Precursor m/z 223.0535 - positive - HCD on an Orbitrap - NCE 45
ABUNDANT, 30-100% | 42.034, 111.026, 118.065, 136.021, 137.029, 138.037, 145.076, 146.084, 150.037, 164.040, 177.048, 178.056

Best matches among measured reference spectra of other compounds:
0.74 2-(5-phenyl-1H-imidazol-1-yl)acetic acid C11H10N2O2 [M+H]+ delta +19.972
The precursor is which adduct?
[M+H]+
Which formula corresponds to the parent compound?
C10H10N2O2S
Calc. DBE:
7
SMILES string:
Cc1cc(C(=O)O)sc1-c1cnn(C)c1
Putative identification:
4-methyl-5-(1-methyl-1H-pyrazol-4-yl)thiophene-2-carboxylic acid
